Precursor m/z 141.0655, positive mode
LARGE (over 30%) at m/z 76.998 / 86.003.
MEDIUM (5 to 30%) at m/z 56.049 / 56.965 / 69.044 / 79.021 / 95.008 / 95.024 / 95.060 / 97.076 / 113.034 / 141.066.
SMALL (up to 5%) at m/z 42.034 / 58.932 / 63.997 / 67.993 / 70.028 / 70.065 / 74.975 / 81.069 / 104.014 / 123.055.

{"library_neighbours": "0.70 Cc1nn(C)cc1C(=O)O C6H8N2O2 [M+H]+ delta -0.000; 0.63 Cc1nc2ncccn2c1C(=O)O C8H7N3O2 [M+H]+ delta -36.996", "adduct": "[M+H]+", "neutral_mass": "140.0586", "formula": "C6H8N2O2", "fragments": "113.034 C4H5N2O2+, 97.076 C5H9N2+, 95.060 C5H7N2+, 95.024 C4H3N2O+, 69.044 C3H5N2+", "rdbe": "4", "instrument": "Orbitrap ID-X", "collision_energy": "NCE 30"}
